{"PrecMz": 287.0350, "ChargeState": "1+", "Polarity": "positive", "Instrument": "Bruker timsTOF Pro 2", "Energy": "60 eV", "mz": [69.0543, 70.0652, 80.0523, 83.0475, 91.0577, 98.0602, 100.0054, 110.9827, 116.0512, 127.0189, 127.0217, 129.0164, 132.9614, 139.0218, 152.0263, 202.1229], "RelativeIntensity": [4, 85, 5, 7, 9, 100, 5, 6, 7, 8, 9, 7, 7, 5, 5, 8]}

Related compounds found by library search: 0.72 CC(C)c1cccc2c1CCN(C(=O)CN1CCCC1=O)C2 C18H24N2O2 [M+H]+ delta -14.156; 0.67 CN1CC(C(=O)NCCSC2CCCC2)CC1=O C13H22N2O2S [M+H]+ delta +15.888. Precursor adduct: [M+H]+. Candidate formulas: C12H12Cl2N2O2 (+0.5 ppm), C10H10N2O6S (+6.2 ppm), C9H9F3O7 (-8.1 ppm); 55 CHNOPSFCl formulas within 10 ppm. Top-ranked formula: C12H12Cl2N2O2. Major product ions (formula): 152.0263 C8H7ClN+, 98.0602 C5H8NO+, 70.0652 C4H8N+. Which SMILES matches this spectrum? O=C1CCCC(C(=O)Nc2ccc(Cl)c(Cl)c2)N1.
